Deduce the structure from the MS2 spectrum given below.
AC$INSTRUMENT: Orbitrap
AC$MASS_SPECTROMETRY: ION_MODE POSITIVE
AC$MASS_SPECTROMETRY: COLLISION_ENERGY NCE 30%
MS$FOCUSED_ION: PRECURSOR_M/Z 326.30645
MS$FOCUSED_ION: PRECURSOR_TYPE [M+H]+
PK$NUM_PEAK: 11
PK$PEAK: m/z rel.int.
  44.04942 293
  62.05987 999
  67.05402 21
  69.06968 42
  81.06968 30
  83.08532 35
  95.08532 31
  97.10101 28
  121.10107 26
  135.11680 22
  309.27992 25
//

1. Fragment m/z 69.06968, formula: C5H9+
2. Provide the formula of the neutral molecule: C20H39NO2
3. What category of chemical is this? Organic nitrogen compounds > Organonitrogen compounds > Amines
4. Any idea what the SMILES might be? CCCCCCCCC=CCCCCCCCC(=O)NCCO
5. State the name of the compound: n-oleoylethanolamine
